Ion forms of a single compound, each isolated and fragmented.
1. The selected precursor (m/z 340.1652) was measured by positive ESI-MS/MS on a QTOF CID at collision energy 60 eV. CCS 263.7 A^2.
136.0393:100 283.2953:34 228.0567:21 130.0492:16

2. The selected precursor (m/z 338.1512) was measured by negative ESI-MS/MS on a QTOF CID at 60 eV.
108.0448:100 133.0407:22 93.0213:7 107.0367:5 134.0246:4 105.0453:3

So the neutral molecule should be 339.1579 from 340.1652 as [M+H]+, 339.1585 from 338.1512 as [M-H]-.
Question: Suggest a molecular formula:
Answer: C19H21N3O3
Question: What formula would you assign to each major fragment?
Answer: from the [M+H]+ precursor, 136.0393 C7H6NO2+
Question: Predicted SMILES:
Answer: Cc1ccnc(O)c1C(=O)NC1CCCN(Cc2ccccc2)C1=O
